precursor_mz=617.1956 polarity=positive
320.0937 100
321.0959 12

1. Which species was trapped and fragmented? [2M+Na]+
2. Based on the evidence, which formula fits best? C14H19NO4S
3. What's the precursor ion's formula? C28H38N2NaO8S2+
4. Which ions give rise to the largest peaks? 320.0937 C14H19NNaO4S+
5. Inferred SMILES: CCOC1CC(NC(=O)c2ccsc2)(C(=O)O)C1(C)C
6. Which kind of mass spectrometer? Bruker timsTOF Pro 2
7. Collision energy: 20 eV
8. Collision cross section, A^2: 248.5
